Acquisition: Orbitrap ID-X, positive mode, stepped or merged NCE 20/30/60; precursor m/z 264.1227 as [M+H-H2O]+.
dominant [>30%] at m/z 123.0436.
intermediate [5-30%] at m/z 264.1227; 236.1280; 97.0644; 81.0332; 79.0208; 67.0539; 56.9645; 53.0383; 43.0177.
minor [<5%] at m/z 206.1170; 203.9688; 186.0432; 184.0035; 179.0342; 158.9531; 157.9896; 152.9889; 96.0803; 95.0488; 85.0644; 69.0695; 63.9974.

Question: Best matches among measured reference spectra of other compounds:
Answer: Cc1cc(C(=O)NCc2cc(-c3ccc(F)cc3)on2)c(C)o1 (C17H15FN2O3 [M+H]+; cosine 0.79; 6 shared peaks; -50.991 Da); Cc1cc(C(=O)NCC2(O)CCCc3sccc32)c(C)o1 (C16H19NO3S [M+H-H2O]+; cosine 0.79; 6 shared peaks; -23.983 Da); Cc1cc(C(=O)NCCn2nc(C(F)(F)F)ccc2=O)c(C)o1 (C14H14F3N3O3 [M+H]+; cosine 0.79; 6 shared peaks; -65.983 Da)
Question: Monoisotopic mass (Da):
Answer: 281.1263
Question: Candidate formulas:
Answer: C12H21F2NO2S (-0.4 ppm), C14H19NO5 (-1.2 ppm), C8H20N5O4P (+2.5 ppm); 7 CHNOPSFCl formulas within 5 ppm
Question: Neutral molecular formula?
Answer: C14H19NO5
Question: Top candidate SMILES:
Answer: C1(CNC(=O)c2cc(C)oc2C)(C(=O)O)CCOCC1
